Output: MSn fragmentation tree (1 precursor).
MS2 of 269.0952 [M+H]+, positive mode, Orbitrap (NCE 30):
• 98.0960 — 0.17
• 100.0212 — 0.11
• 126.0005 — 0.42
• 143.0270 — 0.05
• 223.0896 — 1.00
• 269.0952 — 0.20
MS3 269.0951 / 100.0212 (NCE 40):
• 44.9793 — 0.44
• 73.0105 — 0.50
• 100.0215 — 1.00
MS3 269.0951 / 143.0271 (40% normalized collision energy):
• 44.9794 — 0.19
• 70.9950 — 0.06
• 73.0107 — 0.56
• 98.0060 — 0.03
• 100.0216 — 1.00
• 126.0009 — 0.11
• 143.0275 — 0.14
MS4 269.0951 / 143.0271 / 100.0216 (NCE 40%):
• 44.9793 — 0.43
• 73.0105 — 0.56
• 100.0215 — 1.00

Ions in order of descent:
C12H17N2O3S+, minus C8H11NO3 gives C4H6NS+
C12H17N2O3S+, minus C7H10O2 gives C5H7N2OS+, minus CHNO gives C4H6NS+
- Predicted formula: C12H16N2O3S
- Any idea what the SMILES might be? Cc1ncsc1C(=O)NC1(C(=O)O)CCCCC1
